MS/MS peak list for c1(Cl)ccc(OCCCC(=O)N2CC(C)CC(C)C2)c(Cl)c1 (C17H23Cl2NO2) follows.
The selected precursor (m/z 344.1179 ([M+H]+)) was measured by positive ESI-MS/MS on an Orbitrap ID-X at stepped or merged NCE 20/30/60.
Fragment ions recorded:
Intense, > 30 %: 182.154 [C11H20NO+],344.118 [C17H24Cl2NO2+]
Moderate, 5–30 %: 55.054 [C4H7+],69.069 [C5H9+],86.060 [C4H8NO+],97.101 [C7H13+],114.128 [C7H16N+],140.107 [C8H14NO+]
